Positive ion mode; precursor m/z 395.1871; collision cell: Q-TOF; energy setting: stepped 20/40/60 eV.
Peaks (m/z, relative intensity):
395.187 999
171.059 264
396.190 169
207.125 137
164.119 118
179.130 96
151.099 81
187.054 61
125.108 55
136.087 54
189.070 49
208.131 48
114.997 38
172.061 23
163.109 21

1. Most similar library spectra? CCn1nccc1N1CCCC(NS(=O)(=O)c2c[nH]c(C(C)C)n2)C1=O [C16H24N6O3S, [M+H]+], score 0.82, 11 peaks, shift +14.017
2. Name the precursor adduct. [M+H]+
3. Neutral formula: C17H26N6O3S
4. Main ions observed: 207.125 C10H15N4O+, 171.059 C7H11N2OS+, 164.119 C9H14N3+
5. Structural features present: lactam; sulfonamide; imidazole; pyrazole
6. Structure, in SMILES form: CCn1nccc1N1CCCC(NS(=O)(=O)c2cn(CC(C)C)cn2)C1=O
